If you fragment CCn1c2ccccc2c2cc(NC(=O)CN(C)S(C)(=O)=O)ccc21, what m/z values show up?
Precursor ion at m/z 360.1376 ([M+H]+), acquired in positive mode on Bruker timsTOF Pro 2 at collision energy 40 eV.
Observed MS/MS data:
122.028 100 <C3H8NO2S+>
210.116 59
195.093 32 <C13H11N2+>
223.124 23 <C15H15N2+>
238.111 20 <C15H14N2O+>
194.094 16
223.087 16 <C14H11N2O+>
221.108 11 <C15H13N2+>
222.080 9 <C14H10N2O+>
209.109 4 <C14H13N2+>
208.108 3
182.085 3
179.073 2
Collision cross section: 189.5
